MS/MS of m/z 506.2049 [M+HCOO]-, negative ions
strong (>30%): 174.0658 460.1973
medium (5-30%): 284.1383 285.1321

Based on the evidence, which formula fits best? C25H27N5O4. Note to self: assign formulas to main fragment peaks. 460.1973 C25H26N5O4-. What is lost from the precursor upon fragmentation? CH2O2 (formic acid from the adduct) to 460.1973. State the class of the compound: Oxadiazoles. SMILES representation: CC(=O)Nc1ccc(CC(=O)N2CCCC(c3nc(-c4ccc(NC(C)=O)cc4)no3)C2)cc1. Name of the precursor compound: N-[4-(5-{1-[2-(4-ACETAMIDOPHENYL)ACETYL]PIPERIDIN-3-YL}-1,2,4-OXADIAZOL-3-YL)PHENYL]ACETAMIDE. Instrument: Orbitrap ID-X. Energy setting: NCE 15.
